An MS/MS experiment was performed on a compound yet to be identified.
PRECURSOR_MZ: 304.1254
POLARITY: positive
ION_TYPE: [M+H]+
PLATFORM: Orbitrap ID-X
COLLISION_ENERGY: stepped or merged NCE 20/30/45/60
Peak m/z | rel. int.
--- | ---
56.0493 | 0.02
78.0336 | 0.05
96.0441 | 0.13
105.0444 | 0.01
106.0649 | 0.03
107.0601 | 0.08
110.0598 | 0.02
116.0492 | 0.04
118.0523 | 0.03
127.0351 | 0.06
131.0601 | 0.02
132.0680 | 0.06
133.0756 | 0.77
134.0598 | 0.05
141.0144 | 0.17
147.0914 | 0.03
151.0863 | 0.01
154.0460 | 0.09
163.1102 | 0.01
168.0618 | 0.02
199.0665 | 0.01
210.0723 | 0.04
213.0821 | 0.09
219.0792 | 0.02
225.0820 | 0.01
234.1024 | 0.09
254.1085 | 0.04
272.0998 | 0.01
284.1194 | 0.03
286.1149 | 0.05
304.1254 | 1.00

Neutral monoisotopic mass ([M+H]+): 304.1254 - 1.0073 = 303.1181 Da
Candidates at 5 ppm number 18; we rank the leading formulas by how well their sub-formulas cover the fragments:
C16H15F2N3O -0.6 ppm, 95%
C10H17N5O6 +0.8 ppm, 90%
C13H16F3N3O2 -4.4 ppm, 90%
C11H21N5OS2 -2.1 ppm, 83%
Flag: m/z 284.1194 has no C10H17N5O6-derived formula; C16H15F2N3O gives C16H15FN3O+.
Fragment-based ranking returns C16H15F2N3O; error = -0.6 ppm, RDBE = 10.
Explaining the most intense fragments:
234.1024 C15H12N3+, loss of CH4F2O
154.0460 C8H6F2N+, loss of C8H10N2O
141.0144 C7H3F2O+, loss of C9H13N3
133.0756 C8H9N2+, loss of C8H7F2NO
132.0680 C8H8N2+, loss of C8H8F2NO
107.0601 C6H7N2+, loss of C10H9F2NO
96.0441 C5H6NO+, loss of C11H10F2N2
Here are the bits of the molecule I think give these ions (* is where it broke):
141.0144 *C(=O)c1c(F)cccc1F
133.0756 *C1CN(c2ccccn2)C1
132.0680 *C1CN(c2ccccn2)C1
The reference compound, CN(C(=O)c1c(F)cccc1F)C1CN(c2ccccn2)C1, has the formula C16H15F2N3O.
